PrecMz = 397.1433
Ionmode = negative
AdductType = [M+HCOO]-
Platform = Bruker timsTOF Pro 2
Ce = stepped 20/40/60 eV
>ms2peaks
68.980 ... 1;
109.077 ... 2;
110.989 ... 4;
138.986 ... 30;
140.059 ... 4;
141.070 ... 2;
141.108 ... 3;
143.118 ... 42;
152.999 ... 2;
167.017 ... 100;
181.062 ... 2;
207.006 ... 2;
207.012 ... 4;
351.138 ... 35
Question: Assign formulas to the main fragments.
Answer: 351.138 C17H23N2O4S-, 167.017 C8H7O2S-, 143.118 C7H15N2O-, 140.059 C6H8N2O2-, 138.986 C6H3O2S-
Question: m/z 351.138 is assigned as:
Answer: C17H23N2O4S-
Question: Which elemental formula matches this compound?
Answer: C17H24N2O4S
Question: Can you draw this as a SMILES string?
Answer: c1cc(SCC(=O)N(CC)CC(=O)NC(C)C)cc2c1OCCO2
